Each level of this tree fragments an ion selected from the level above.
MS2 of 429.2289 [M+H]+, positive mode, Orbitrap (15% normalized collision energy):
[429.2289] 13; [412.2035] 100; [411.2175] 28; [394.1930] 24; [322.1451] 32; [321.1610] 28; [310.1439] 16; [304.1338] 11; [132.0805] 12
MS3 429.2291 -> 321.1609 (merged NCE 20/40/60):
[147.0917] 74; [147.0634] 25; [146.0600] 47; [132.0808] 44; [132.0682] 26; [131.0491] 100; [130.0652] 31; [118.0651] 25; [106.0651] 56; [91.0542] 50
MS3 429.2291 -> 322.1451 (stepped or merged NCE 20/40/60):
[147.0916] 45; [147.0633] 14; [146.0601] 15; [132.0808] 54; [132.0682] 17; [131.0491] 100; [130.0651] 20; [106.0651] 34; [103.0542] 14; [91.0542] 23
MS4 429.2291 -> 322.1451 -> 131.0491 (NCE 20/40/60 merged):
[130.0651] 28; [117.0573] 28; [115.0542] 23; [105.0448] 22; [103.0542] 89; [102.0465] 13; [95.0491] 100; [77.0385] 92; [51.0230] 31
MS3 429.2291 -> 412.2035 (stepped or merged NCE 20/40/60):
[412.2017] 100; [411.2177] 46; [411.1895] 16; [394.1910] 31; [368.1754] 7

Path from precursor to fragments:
C26H29N4O2+ -(C6H8N2)-> C20H21N2O2+
C26H29N4O2+ -(C3H11N2O2)-> C23H18N2+
C26H29N4O2+ -(H3N)-> C26H26N3O2+
MolecularFormula:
C26H28N4O2
What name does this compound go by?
CORIN
What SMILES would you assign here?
c1cc(CCCC(=O)Nc2ccc(C3CC3N)cc2)ccc1C(=O)Nc1ccccc1N
